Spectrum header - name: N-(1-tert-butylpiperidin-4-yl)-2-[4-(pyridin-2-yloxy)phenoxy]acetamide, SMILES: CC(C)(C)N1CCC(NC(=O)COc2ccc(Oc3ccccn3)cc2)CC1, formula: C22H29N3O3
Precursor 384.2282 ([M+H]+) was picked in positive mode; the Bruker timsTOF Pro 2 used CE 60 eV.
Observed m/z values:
high, 30-100%: 84.081 [C5H10N+] / 170.060 [C11H8NO+] / 200.071 [C12H10NO2+]. mid, 5-30%: 78.034 [C5H4N+] / 172.076 [C11H10NO+] / 186.055 [C11H8NO2+] / 187.063 [C11H9NO2+] / 188.071 [C11H10NO2+].
